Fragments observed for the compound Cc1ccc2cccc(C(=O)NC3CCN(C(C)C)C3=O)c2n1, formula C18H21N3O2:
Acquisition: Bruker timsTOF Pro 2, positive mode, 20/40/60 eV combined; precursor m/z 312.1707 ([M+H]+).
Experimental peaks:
MZ | Height % | ion
115.055 | 32.6 | 
142.066 | 28.3 | C10H8N+
169.077 | 4.8 | C11H9N2+
170.061 | 100.0 | C11H8NO+
294.161 | 6.7 | C18H20N3O+
312.171 | 54.5 | C18H22N3O2+
